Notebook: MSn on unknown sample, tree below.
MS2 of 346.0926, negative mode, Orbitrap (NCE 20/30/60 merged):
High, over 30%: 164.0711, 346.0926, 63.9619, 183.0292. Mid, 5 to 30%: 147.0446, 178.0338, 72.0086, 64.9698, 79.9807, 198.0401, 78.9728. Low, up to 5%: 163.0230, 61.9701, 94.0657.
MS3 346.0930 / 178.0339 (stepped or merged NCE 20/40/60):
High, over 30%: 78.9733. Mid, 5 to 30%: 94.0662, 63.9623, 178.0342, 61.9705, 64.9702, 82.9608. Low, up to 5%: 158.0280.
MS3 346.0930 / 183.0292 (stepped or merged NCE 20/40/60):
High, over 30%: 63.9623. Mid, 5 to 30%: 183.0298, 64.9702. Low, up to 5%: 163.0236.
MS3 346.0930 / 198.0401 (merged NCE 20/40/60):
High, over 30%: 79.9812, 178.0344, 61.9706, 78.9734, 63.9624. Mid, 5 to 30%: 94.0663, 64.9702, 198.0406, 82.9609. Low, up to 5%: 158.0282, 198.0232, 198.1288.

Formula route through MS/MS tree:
C15H18F2NO4S-, minus C9H9FO2 gives C6H9FNO2S-
C15H18F2NO4S-, minus C9H9NO2 gives C6H9F2O2S-
C15H18F2NO4S-, minus C9H8O2 gives C6H10F2NO2S-
Question: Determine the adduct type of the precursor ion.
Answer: [M-H]-
Question: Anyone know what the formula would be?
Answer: C15H19F2NO4S
Question: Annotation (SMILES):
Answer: O=C(O)C(Cc1ccccc1)NS(=O)(=O)CC1CCCC1(F)F
